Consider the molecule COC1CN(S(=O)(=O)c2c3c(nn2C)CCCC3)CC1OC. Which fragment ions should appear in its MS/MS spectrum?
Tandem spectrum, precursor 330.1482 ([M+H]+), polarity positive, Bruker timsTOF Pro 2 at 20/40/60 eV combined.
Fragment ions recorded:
330.149 999 C14H24N3O4S+
98.061 194 C5H8NO+
135.092 158 C8H11N2+
199.054 79 C8H11N2O2S+
121.077 62 C7H9N2+
137.108 59 C8H13N2+
